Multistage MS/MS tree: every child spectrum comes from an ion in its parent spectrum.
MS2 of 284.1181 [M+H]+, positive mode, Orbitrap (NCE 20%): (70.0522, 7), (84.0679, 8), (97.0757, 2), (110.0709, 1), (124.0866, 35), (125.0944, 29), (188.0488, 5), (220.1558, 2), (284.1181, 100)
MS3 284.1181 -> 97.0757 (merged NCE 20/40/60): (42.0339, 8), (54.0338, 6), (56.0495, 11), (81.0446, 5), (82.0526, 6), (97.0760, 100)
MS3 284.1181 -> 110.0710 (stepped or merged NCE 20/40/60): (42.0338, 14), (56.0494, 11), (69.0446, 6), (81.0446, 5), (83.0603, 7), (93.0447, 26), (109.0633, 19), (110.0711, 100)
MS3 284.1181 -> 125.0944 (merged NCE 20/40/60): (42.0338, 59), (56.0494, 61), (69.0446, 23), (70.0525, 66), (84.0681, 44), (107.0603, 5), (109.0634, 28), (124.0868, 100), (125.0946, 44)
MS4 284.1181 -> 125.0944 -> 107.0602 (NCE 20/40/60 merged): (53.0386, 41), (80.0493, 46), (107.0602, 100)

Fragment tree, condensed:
C11H18N5O2S+ -(C6H9N3O2S)-> C5H9N2+
C11H18N5O2S+ -(C6H10N2O2S)-> C5H8N3+
C11H18N5O2S+ -(C5H7N2O2S)-> C6H11N3+ -(H4N)-> C6H7N2+
1. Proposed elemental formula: C11H17N5O2S
2. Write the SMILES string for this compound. CCc1nn(C)cc1NS(=O)(=O)c1c(C)cnn1C
